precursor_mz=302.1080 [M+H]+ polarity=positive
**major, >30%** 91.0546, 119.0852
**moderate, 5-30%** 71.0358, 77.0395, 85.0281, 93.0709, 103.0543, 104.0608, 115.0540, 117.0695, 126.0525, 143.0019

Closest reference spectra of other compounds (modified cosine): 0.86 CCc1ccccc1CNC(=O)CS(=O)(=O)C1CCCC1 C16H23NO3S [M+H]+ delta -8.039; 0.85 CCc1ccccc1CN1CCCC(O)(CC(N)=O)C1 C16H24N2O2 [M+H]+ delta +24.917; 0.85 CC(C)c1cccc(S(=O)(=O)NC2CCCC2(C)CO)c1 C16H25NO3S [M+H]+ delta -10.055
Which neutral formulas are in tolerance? C11H22ClFNO3P (-0.9 ppm), C14H15N5OS (+3.3 ppm), C10H23NO5S2 (-3.5 ppm), C10H15N5O6 (-5.0 ppm), C18H17ClFN (-8.7 ppm); 37 CHNOPSFCl formulas within 10 ppm
Q: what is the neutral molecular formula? C14H15N5OS
Annotate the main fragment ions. 119.0852 C9H11+; 103.0543 C8H7+; 91.0546 C7H7+
Please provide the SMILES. Cc1cccc(C(C)Sc2nnc3nc(O)c(C)nn23)c1
Which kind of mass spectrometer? Bruker timsTOF Pro 2
Which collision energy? 60 eV
CCS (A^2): 167.0
